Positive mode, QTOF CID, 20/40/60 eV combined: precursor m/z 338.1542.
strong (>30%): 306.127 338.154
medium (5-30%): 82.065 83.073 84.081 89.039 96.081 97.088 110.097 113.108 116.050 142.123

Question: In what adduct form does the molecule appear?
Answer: [M+H]+
Question: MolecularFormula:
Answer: C16H23N3O3S
Question: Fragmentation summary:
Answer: 306.127 C15H20N3O2S+; 142.123 C8H16NO+; 116.050 C8H6N+
Question: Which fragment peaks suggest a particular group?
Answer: 84.081 = tetrahydropyridinium (piperidine type)
Question: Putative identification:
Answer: 1-(3-cyanophenyl)-N-[1-(2-methoxyethyl)piperidin-3-yl]methanesulfonamide
Question: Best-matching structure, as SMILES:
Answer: c1(CS(=O)(=O)NC2CCCN(CCOC)C2)cccc(C#N)c1
